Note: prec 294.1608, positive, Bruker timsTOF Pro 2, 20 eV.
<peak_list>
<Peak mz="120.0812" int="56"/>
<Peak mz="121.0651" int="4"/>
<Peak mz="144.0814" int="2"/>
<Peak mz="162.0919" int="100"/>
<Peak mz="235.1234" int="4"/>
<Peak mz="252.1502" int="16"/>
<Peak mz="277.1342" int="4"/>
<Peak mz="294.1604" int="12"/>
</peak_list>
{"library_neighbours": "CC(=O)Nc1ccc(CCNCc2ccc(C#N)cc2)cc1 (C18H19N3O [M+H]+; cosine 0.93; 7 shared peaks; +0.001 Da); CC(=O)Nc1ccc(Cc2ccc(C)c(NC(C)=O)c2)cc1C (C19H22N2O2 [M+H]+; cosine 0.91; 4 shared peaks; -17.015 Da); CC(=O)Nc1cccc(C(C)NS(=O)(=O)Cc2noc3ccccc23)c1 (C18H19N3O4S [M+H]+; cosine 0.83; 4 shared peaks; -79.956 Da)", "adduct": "[M+H]+", "formula": "C18H19N3O", "groups": "amide; secondary amine; nitrile; benzene ring", "smiles": "CC(=O)Nc1ccc(CCNCc2cccc(C#N)c2)cc1", "name": "N-[4-(2-{[(3-cyanophenyl)methyl]amino}ethyl)phenyl]acetamide"}
